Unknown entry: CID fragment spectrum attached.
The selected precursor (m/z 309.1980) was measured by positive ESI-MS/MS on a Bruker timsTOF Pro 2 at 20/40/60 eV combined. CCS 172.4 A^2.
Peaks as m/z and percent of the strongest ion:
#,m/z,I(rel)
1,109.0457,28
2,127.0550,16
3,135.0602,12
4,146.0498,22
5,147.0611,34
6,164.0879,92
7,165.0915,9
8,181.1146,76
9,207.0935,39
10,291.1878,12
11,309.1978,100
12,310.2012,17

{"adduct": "[M+H]+", "neutral_losses": "H2O (water) to 291.1878", "formula": "C17H25FN2O2", "smiles": "CCC(C)(C)C(O)C(=O)N1CC(N)C(c2ccccc2F)C1"}
